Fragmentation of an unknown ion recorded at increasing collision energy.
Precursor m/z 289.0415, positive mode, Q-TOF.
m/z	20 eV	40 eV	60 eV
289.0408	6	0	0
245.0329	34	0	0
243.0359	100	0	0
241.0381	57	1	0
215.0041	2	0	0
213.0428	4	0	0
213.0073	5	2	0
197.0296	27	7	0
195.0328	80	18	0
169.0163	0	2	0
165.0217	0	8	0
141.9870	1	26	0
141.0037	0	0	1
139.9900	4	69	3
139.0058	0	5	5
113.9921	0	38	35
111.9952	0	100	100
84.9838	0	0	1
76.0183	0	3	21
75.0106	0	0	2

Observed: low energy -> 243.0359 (C10H12ClN2OS+) base peak; high energy -> 111.9952 (C5H3ClN+) base peak.
adduct	[M+H]+
formula	C11H13ClN2O3S
smiles	CSCCC(NC(=O)c1cc(Cl)ccn1)C(=O)O
